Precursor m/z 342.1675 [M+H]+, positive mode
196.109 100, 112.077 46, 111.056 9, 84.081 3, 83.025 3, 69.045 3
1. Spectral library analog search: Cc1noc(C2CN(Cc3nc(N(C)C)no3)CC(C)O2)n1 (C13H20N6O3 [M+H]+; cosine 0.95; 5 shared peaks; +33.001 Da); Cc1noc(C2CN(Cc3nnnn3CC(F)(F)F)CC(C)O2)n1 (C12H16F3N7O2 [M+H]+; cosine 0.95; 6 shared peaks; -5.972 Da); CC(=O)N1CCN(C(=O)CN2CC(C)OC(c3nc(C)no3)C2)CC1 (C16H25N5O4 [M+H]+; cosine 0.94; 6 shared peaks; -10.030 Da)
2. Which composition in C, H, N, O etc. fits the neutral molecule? C16H19N7O2
3. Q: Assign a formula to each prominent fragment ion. 196.109 C9H14N3O2+, 112.077 C6H10NO+, 111.056 C5H7N2O+, 84.081 C5H10N+, 69.045 C3H5N2+
4. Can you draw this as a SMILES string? Cc1noc(C2CN(Cc3nnnn3-c3ccccc3)CC(C)O2)n1
5. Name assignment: (2R,6R)-2-methyl-6-(3-methyl-1,2,4-oxadiazol-5-yl)-4-[(1-phenyl-1H-1,2,3,4-tetrazol-5-yl)methyl]morpholine
6. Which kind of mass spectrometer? Bruker timsTOF Pro 2
7. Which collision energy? 40 eV
8. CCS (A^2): 177.2
